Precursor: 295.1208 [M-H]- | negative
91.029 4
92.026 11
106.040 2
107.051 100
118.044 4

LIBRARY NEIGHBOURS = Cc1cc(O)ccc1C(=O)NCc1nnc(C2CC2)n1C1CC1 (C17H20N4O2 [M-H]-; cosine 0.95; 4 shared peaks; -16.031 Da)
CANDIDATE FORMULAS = C13H25FO2S2 (+0.3 ppm), C16H16N4O2 (+2.5 ppm), C15H21ClN2O2 (-3.6 ppm), C16H24OS2 (+4.1 ppm), C11H14F2N8 (-9.7 ppm); 30 CHNOPSFCl formulas within 10 ppm
FORMULA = C16H16N4O2
FRAGMENTS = 107.051 C7H7O-
SMILES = Cc1cccc(OCC(=O)NCc2nnc3ccccn23)c1
INSTRUMENT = Bruker timsTOF Pro 2
COLLISION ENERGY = 60 eV
CCS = 166.7
